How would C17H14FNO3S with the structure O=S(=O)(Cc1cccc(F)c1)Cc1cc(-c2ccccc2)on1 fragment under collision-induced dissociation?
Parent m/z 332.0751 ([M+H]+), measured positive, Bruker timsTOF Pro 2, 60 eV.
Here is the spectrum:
**abundant [>30%]** 109.046
**less abundant [5-30%]** 83.030	105.034	161.064	220.069	248.088
**low abundance [<5%]** 77.040	133.045
